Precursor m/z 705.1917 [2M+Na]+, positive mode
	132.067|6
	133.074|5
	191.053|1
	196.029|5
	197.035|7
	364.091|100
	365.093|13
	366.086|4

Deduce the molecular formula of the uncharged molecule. C15H17F2N3O2S. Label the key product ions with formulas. 133.074 C6H10N2Na+. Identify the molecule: 1-[(1-ethyl-2-methyl-1H-imidazol-4-yl)sulfonyl]-6,8-difluoro-1,2,3,4-tetrahydroquinoline. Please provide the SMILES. CCn1cc(S(=O)(=O)N2CCCc3cc(F)cc(F)c32)nc1C. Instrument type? Bruker timsTOF Pro 2. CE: 40 eV. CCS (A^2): 247.2.
